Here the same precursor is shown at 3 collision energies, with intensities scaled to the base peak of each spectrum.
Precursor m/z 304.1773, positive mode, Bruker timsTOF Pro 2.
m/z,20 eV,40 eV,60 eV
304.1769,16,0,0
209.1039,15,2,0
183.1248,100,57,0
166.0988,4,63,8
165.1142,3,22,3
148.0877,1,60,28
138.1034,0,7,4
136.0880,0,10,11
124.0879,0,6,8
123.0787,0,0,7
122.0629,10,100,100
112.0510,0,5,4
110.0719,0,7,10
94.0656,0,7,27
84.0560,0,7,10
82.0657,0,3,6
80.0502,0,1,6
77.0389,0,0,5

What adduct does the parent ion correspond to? [M+H]+. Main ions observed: 209.1039 C9H13N4O2+; 183.1248 C8H15N4O+; 166.0988 C8H12N3O+; 165.1142 C8H13N4+; 148.0877 C8H10N3+; 136.0880 C7H10N3+; 110.0719 C5H8N3+; 94.0656 C6H8N+. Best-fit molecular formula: C15H21N5O2. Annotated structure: c1(C)cc(C)[nH]c1C(=O)NCC1CCC(c2n[nH]c(C)n2)O1. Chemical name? 3,5-dimethyl-N-{[(2R,5S)-5-(3-methyl-1H-1,2,4-triazol-5-yl)oxolan-2-yl]methyl}-1H-pyrrole-2-carboxamide.
